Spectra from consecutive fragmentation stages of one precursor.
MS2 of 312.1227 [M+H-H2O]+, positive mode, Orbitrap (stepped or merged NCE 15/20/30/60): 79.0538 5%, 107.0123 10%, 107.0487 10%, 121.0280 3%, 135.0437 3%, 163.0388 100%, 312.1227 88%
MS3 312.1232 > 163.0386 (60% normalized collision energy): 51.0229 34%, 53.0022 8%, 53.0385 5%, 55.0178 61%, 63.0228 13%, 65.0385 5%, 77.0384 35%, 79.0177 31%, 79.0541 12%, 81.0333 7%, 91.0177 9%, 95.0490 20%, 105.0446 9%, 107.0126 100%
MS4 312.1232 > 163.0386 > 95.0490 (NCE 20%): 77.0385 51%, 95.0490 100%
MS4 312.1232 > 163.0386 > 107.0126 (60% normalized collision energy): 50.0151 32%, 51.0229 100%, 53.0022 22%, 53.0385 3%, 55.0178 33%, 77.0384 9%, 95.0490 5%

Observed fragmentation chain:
C18H18NO4+ -(C9H11NO)-> C9H7O3+ -(C3O2)-> C6H7O+
C18H18NO4+ -(C9H11NO)-> C9H7O3+ -(C3H4O)-> C6H3O2+
1. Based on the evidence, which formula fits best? C18H19NO5
2. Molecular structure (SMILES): O=C(NCC1(O)CCCc2occc21)c1cccc2c1OCCO2
